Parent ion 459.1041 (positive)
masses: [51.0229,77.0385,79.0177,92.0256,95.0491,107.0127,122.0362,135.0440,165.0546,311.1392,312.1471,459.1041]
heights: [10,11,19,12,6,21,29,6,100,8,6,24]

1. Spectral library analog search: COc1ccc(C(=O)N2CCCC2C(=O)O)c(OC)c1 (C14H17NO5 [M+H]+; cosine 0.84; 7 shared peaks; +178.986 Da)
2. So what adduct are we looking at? [M+H]+
3. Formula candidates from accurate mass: C15H23ClF4O9 (+0.3 ppm), C22H22N2O5S2 (-0.4 ppm), C17H15ClN10O4 (+0.4 ppm), C13H16FN10O6P (-1.7 ppm), C14H21ClF6N4O2S (-2.1 ppm); 196 CHNOPSFCl formulas within 5 ppm
4. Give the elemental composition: C22H22N2O5S2
5. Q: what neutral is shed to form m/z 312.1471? C4H3O2S2
6. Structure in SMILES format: COc1ccc(C(=O)Nc2ccc3c(c2)N(S(=O)(=O)c2cccs2)CCC3)c(OC)c1
7. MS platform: Orbitrap ID-X, MSn scans merged into one pseudo-MS2
8. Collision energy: NCE 20/30/40/60 merged
